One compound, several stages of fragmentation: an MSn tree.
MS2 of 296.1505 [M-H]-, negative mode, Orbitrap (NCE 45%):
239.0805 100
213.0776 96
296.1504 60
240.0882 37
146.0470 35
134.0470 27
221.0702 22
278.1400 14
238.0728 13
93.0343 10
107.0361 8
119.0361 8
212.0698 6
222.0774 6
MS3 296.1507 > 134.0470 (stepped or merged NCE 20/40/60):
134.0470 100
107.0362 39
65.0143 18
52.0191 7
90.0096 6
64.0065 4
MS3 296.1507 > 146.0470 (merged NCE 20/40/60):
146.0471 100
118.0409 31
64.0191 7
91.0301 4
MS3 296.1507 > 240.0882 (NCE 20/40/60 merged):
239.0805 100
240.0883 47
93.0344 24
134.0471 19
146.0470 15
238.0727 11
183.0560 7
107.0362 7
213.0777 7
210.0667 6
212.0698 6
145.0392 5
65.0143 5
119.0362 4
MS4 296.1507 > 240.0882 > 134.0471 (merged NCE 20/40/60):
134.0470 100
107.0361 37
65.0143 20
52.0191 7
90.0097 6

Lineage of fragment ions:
C16H18N5O- -(C11H14O)-> C5H4N5-
C16H18N5O- -(C10H14O)-> C6H4N5-
C16H18N5O- -(C4H8)-> C12H10N5O- -(C7H6O)-> C5H4N5-
Question: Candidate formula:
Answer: C16H19N5O
Question: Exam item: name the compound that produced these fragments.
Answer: 2OH-BNPP1
Question: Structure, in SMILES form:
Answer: CC(C)(C)n1nc(Cc2ccccc2O)c2c(N)ncnc21
